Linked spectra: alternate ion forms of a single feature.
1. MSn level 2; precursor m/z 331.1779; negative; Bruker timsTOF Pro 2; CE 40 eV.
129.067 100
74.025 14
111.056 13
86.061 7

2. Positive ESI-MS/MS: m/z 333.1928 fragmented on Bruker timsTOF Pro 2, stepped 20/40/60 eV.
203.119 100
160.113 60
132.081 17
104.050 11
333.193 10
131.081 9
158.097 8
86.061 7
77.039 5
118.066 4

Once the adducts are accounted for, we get 332.1852 from 331.1779 as [M-H]-; 332.1855 from 333.1928 as [M+H]+.
Question: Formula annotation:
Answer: C17H24N4O3
Question: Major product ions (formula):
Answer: from the [M-H]- precursor, 129.067 C5H9N2O2-; 111.056 C5H7N2O-; 86.061 C4H8NO-; 74.025 C2H4NO2-
Question: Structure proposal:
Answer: NC(=O)C1CN(C(=O)NC2CCCN(c3ccccc3)C2)CCO1
